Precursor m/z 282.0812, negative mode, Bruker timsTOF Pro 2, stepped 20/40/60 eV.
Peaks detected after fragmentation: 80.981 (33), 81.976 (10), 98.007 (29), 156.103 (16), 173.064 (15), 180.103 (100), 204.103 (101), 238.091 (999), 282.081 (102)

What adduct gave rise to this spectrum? [M-H]-. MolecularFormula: C13H17NO4S. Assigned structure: CC(C)C1CCOC1C(=O)Nc1cc(C(=O)O)cs1.
